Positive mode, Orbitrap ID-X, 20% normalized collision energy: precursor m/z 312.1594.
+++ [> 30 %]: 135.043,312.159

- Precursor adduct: [M+H]+
- State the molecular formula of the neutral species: C19H21NO3
- Major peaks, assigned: 135.043 C8H7O2+
- functional_groups: amide; methoxy; benzene ring; pyrrolidine
- Structure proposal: C1CC(c2ccc(OC)cc2)CN1C(=O)c1ccccc1OC
